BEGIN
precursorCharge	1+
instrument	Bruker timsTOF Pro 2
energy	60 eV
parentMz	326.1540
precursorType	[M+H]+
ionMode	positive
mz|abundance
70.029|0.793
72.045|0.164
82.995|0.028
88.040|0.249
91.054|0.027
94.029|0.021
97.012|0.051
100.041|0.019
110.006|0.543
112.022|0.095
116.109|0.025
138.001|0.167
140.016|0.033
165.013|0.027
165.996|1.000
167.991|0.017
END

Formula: C15H23N3O3S
Smiles: CCNC(=O)c1cc(NC(=O)N2CCOCC2CC)c(C)s1
